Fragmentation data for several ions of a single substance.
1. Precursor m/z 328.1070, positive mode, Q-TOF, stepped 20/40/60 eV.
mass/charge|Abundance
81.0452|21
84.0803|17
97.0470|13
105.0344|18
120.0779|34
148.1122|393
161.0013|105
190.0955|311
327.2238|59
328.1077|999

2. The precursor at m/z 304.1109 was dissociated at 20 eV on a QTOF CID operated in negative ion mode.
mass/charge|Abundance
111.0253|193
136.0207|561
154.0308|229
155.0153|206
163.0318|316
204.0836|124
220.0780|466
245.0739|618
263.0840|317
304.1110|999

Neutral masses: 305.1178 from 328.1070 as [M+Na]+, 305.1182 from 304.1109 as [M-H]-.
Formula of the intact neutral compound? C15H16FN3O3
For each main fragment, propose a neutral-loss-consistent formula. from the [M+Na]+ precursor, 190.0955 C8H13N3NaO+, 161.0013 C7H3FNaO2+, 148.1122 C10H14N+
Q: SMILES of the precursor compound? Cc1noc(C2CCCCN2C(=O)c2cc(F)ccc2O)n1
